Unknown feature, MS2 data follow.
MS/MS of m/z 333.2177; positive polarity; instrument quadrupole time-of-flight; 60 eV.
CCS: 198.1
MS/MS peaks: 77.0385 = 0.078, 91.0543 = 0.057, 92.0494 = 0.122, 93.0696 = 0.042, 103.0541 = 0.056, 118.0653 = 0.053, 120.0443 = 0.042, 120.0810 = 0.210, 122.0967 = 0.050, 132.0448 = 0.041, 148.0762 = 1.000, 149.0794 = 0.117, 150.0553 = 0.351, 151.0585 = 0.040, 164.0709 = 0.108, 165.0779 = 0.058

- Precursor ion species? [M+H]+
- Monoisotopic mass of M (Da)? 332.2100
- Composition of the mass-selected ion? C19H29N2O3+
- Product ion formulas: 165.0779 C9H11NO2+, 164.0709 C9H10NO2+, 150.0553 C8H8NO2+, 148.0762 C9H10NO+, 120.0810 C8H10N+, 92.0494 C6H6N+, 91.0543 C7H7+, 77.0385 C6H5+
- Which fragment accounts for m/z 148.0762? C9H10NO+
- Determine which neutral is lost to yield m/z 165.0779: C10H18NO
- Are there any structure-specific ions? 77.0385 = phenyl
- Which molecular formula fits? C19H28N2O3
- Compute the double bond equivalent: 7
- What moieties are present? ester, amide, aniline nitrogen, benzene ring
- Write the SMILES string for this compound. CCN(CC)c1ccc(C(=O)OCC(=O)NC2CCCCC2)cc1
